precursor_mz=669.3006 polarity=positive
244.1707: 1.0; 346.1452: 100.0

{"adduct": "[2M+Na]+", "formula": "C17H25NO3S", "instrument": "Bruker timsTOF Pro 2", "collision_energy": "40 eV", "ccs": "260.8"}
